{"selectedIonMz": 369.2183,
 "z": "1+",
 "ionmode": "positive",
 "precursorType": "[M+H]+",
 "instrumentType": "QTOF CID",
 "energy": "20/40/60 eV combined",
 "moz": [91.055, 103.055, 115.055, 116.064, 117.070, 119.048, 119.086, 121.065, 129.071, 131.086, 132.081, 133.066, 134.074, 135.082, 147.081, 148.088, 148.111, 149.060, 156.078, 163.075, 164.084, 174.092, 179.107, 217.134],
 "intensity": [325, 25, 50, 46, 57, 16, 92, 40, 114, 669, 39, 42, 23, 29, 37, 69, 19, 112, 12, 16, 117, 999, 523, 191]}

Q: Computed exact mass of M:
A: 368.2100
Q: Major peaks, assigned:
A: 217.134 C13H17N2O+; 179.107 C11H15O2+; 174.092 C11H12NO+; 164.084 C10H12O2+; 149.060 C9H9O2+; 131.086 C10H11+; 129.071 C10H9+; 91.055 C7H7+
Q: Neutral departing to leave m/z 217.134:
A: C9H12O2
Q: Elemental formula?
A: C22H28N2O3
Q: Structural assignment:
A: COc1ccc(C(C)NC(=O)N2CCc3ccccc3CC2)c(C)c1OC
